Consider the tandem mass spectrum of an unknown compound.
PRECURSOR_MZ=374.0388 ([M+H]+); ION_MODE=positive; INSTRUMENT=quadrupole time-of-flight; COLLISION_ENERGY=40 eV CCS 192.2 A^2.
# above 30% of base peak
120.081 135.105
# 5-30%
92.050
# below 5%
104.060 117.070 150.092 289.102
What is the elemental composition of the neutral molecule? C16H17Cl2NO3S
SMILES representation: COc1c(S(=O)(=O)Nc2ccccc2C(C)C)ccc(Cl)c1Cl
